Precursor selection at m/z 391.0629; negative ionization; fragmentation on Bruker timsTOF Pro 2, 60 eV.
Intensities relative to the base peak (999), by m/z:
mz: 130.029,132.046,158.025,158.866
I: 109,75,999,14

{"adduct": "[M-H]-", "candidate_formulas": "C18H10ClFN8 (+0.2 ppm), C19H18Cl2N2O3 (+1.9 ppm), C20H18F2O2S2 (-3.7 ppm), C14H18Cl2F4N2O2 (+5.2 ppm); 207 CHNOPSFCl formulas within 10 ppm", "formula": "C19H18Cl2N2O3", "fragments": "158.025 C9H4NO2-, 132.046 C8H6NO-, 130.029 C8H4NO-", "smiles": "O=C(Nc1ccc(CC(=O)N2CCOCC2)cc1)c1cc(Cl)ccc1Cl"}
